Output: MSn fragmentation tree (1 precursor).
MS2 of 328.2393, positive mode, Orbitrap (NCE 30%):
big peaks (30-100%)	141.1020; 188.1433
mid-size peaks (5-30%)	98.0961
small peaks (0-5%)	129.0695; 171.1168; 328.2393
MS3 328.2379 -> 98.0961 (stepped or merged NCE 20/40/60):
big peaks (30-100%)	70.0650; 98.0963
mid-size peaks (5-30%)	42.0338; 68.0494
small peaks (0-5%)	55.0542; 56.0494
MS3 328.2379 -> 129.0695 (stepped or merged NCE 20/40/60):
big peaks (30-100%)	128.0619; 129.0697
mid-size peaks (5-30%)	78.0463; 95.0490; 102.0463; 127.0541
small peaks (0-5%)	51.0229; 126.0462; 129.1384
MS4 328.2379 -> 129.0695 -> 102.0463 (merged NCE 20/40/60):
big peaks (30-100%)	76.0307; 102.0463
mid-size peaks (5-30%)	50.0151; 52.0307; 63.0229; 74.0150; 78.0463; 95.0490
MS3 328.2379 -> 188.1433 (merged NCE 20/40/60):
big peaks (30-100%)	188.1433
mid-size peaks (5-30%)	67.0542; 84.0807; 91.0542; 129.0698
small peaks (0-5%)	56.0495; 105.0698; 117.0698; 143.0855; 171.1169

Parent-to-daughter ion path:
C20H30N3O+ -(C14H18N2O)-> C6H12N+
C20H30N3O+ -(C10H21N3O)-> C10H9+ -(C2H3)-> C8H6+
C20H30N3O+ -(C7H12N2O)-> C13H18N+
ADDUCT: [M+H]+
FORMULA: C20H29N3O
NAME: (1R,3R,5S)-N-(1-methylpiperidin-3-yl)-3-phenyl-8-azabicyclo[3.2.1]octane-8-carboxamide
SMILES: CN1CCCC(NC(=O)N2C3CCC2CC(c2ccccc2)C3)C1
